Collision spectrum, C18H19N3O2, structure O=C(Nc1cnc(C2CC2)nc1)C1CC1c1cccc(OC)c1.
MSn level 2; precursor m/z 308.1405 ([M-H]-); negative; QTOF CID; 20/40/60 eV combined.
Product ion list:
strong (>30%): 308.1409 [C18H18N3O2-]
medium (5-30%): 107.0603 [C6H7N2-] 119.0623 [C7H7N2-] 130.0423 [C7H4N3-] 131.0505 [C9H7O-] 132.0567 [C7H6N3-] 134.0730 [C7H8N3-] 147.0821 [C10H11O-]
weak (<5%): 131.0465
CCS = 202.8
